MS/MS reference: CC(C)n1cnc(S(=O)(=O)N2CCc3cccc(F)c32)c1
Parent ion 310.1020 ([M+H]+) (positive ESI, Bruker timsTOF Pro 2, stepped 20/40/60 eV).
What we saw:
+++ [above 30% of base peak] | 136.0564, 137.0641
++ [5-30%] | 109.0454, 310.1020
+ [below 5%] | 118.0657, 157.0435, 173.0382, 175.0543
